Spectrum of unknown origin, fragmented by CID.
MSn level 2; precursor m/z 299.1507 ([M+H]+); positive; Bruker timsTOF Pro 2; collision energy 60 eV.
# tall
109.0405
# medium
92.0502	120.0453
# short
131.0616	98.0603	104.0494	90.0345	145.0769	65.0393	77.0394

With [M+H]+ as the ion type, we get M = 299.1507 - 1.0073 = 298.1434.
formula_candidates=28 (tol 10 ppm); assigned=C16H18N4O2; error=+1.5 ppm; rdbe=10
My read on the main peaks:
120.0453 C7H6NO+, loss of C9H13N3O
109.0405 C5H5N2O+, loss of C11H14N2O
92.0502 C6H6N+, loss of C10H13N3O2
Explained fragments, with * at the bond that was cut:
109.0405 *C(=O)c1cc(C)n[nH]1
92.0502 *Nc1cccc(*)c1
Compound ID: 3-methyl-N-[3-(pyrrolidine-1-carbonyl)phenyl]-1H-pyrazole-5-carboxamide; molecular formula C16H18N4O2; SMILES Cc1cc(C(=O)Nc2cccc(C(=O)N3CCCC3)c2)[nH]n1
